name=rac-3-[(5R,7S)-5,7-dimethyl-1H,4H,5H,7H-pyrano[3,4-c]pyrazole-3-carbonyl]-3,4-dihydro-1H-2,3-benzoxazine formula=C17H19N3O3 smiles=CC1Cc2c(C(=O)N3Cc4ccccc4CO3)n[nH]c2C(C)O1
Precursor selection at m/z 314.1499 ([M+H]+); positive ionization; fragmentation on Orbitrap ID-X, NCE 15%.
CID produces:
314.1502 <48.2%> [C17H20N3O3+]; 197.0920 <100.0%>; 179.0817 <14.6%> [C9H11N2O2+]; 118.0650 <14.0%> [C8H8N+]
